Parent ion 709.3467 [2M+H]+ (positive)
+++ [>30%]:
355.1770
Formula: C19H22N4O3
Precursor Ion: C38H45N8O6+
Instrument: Bruker timsTOF Pro 2
Collision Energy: 20 eV
Ccs: 264.6
